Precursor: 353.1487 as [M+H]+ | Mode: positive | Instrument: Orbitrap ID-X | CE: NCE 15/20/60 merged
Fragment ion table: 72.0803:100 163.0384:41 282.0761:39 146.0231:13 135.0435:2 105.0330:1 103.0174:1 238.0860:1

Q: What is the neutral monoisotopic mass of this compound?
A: 352.1423
Q: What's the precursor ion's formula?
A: C20H21N2O4+
Q: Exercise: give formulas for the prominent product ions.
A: 282.0761 C16H12NO4+; 163.0384 C9H7O3+; 72.0803 C4H10N+
Q: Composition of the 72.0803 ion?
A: C4H10N+
Q: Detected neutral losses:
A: C4H9N (pyrrolidine) to 282.0761
Q: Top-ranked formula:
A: C20H20N2O4
Q: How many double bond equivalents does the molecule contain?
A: 12
Q: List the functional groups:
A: ester; amide; methoxy; benzene ring; pyrrolidine
Q: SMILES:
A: COC(=O)c1ccc(C(=O)Nc2ccccc2C(=O)N2CCCC2)cc1
